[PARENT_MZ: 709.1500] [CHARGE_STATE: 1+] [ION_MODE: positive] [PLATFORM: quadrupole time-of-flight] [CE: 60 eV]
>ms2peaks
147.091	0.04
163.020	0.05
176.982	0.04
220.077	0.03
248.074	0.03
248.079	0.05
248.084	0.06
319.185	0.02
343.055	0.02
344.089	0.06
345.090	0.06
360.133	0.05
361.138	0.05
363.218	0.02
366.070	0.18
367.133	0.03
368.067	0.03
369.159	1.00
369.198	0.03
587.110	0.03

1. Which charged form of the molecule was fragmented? [2M+Na]+
2. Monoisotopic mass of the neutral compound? 343.0802
3. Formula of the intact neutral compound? C14H15F2N3O3S
4. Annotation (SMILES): O=S(=O)(Nc1nnc(CC2CCCC2)o1)c1c(F)cccc1F
